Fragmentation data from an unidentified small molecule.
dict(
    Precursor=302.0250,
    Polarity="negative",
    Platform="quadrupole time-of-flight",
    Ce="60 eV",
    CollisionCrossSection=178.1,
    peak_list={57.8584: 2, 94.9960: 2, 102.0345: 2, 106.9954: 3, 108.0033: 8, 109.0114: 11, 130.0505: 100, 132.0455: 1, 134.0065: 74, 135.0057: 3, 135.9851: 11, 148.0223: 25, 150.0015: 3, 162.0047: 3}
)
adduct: [M-H]-
fragments: 148.0223 C8H6NS-; 134.0065 C7H4NS-; 130.0505 C5H8NO3-
formula: C12H14ClNO4S
groups: carboxylic acid; amide; morpholine; thiophene; aryl chloride
smiles: CC(C(=O)N1CCOC(C(=O)O)C1)c1ccc(Cl)s1
